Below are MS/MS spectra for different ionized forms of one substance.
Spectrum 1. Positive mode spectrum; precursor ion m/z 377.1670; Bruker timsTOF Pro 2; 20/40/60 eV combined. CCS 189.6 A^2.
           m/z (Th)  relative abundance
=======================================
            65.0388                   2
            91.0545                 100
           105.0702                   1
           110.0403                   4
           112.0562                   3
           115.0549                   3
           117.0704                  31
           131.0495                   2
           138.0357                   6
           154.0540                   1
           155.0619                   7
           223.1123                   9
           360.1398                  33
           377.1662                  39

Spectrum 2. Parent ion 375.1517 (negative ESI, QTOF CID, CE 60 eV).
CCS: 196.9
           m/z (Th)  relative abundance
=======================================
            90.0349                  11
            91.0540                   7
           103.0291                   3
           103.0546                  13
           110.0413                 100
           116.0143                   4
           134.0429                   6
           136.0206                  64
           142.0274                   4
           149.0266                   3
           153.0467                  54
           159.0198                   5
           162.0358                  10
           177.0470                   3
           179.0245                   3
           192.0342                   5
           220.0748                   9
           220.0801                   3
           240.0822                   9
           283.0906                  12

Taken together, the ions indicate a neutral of 376.1597 from 377.1670 as [M+H]+, 376.1590 from 375.1517 as [M-H]-.
Formula: C23H21FN2O2. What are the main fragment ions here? from the [M+H]+ precursor, 360.1398 C23H19FNO2+, 155.0619 C7H8FN2O+, 138.0357 C7H5FNO+, 117.0704 C9H9+, 91.0545 C7H7+. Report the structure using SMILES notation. NC(=O)c1cc(NC(=O)C(Cc2ccccc2)Cc2ccccc2)ccc1F.
